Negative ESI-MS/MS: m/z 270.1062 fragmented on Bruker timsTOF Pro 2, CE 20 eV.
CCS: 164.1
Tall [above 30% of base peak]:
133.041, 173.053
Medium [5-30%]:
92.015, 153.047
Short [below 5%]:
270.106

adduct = [M-H]-
candidate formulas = C12H15F2N3O2 (+0.9 ppm), C13H19FNO2P (-1.0 ppm), C15H17N3S (-3.1 ppm), C15H14FN3O (+5.1 ppm), C10H14F5N3 (+9.9 ppm); 18 CHNOPSFCl formulas within 10 ppm
formula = C12H15F2N3O2
fragments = 173.053 C7H7F2N2O-; 153.047 C7H6FN2O-; 133.041 C7H5N2O-
smiles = O=C(NCC1CC1)Nc1cccc(OCC(F)F)n1
